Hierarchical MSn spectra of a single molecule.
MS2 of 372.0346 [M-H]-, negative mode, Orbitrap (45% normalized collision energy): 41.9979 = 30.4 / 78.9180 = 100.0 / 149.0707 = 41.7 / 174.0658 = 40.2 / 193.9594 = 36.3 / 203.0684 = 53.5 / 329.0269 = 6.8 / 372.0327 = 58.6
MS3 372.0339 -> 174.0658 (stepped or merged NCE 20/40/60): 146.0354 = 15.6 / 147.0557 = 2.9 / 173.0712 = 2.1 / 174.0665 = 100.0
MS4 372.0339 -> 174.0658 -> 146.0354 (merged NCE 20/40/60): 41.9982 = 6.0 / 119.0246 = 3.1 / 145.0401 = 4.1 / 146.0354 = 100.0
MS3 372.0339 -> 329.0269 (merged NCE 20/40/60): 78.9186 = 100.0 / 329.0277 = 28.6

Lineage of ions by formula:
C17H15BrN3O2- -(CHNO)-> C16H14BrN2O-
Q: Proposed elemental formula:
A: C17H16BrN3O2
Q: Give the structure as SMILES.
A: O=c1[nH]n2c(=O)c3c([nH]c2c1Cc1cccc(Br)c1)CCCC3
